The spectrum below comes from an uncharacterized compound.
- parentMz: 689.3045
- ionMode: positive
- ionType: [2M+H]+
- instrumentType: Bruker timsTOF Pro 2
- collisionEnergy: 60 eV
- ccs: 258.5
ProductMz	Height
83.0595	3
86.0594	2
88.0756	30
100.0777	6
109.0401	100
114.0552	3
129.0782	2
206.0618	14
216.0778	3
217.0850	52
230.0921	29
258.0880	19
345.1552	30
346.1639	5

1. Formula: C17H20N4O4
2. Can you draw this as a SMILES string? Cn1cc(C(=O)Nc2ccc(OCC(=O)N3CCOCC3)cc2)cn1
